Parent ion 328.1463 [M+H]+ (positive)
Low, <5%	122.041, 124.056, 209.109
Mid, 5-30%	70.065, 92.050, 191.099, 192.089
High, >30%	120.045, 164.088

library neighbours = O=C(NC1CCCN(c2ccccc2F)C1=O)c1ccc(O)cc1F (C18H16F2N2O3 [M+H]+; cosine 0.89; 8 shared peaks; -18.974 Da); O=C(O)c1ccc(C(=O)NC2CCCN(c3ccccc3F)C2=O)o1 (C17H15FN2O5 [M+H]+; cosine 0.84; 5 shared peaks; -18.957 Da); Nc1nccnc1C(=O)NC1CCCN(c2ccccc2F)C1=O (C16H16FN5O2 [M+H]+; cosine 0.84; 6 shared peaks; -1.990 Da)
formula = C18H18FN3O2
smiles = O=C(Cc1cccnc1)NC1CCCN(c2ccccc2F)C1=O
instrument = Bruker timsTOF Pro 2
collision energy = 40 eV
ccs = 176.5
